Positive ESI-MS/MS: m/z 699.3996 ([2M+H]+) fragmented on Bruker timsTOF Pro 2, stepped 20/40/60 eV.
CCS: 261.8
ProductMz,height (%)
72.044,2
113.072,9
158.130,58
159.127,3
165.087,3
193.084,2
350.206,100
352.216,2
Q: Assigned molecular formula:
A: C16H26F3N3O2
Q: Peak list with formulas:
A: 158.130 C7H16N3O+, 113.072 C5H9N2O+
Q: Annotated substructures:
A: amide; urea; piperazine; trifluoromethyl
Q: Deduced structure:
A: CN(C)C(=O)N1CCN(C(=O)CC2CCC(C(F)(F)F)CC2)CC1
